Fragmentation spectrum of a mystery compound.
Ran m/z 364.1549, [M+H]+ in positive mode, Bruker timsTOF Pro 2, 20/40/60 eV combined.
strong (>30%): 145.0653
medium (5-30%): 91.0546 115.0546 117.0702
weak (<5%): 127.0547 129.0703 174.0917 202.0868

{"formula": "C22H21NO4", "smiles": "CC(NC(=O)CC1(C(=O)O)Cc2ccccc2C1)c1cc2ccccc2o1", "name": "2-({[1-(1-benzofuran-2-yl)ethyl]carbamoyl}methyl)-2,3-dihydro-1H-indene-2-carboxylic acid"}
